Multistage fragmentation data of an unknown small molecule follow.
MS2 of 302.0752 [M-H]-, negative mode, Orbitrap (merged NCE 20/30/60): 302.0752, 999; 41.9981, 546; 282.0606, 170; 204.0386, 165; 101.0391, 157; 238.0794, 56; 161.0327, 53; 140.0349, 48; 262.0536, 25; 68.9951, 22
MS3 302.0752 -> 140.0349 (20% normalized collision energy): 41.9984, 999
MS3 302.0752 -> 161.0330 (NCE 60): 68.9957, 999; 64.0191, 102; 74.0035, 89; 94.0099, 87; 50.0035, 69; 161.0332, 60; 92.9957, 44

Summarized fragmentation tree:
C12H11F3N3O3- -(C6H5F3N2)-> C6H6NO3-
C12H11F3N3O3- -(C6H7NO3)-> C6H4F3N2-
Q: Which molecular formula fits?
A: C12H12F3N3O3
Q: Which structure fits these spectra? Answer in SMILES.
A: Cc1cc(C(F)(F)F)nc(C(=O)NCC2(C(=O)O)CC2)n1
